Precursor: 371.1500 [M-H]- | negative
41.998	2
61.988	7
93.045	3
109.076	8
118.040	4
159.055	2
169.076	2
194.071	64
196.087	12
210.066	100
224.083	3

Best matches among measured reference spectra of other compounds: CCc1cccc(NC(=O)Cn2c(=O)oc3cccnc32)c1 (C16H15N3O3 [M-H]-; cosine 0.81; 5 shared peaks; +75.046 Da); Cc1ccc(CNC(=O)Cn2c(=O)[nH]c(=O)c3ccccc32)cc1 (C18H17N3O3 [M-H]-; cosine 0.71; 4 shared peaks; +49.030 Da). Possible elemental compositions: C14H30ClN2O5P (-2.2 ppm), C16H25ClN4O4 (+2.3 ppm), C14H21F5N4O2 (-3.2 ppm), C22H20N4O2 (-3.6 ppm), C11H25FN6O5S (-4.9 ppm); 43 CHNOPSFCl formulas within 5 ppm. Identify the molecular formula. C22H20N4O2. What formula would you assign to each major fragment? 224.083 C13H10N3O-; 210.066 C12H8N3O-; 196.087 C12H10N3-; 194.071 C12H8N3-; 118.040 C6H4N3-. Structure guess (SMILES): Cc1cccc(NC(=O)Cn2c(=O)n(-c3ccccc3)c3ncccc32)c1C. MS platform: Orbitrap ID-X. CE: 60% (normalized).
